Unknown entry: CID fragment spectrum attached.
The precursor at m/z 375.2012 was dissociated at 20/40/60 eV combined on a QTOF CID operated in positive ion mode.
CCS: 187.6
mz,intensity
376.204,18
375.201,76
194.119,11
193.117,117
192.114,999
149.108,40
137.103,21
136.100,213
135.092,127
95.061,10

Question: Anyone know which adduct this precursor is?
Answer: [M+H]+
Question: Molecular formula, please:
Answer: C17H25F3N4O2
Question: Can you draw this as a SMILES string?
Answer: COC1(C(F)(F)F)CCN(C(=O)NCC2CCCn3cc(C)nc32)CC1
